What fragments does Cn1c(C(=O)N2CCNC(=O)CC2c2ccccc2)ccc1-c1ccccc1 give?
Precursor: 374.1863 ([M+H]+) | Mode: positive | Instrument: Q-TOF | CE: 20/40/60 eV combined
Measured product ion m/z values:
tall (30-100%) | 184.0765 [C12H10NO+]
medium (5-30%) | 115.0548 [C9H7+],131.0497 [C9H7O+]
short (0-5%) | 103.0549 [C8H7+],129.0705 [C10H9+],158.0971 [C11H12N+],246.1284,272.1075 [C19H14NO+],357.1606 [C23H21N2O2+]
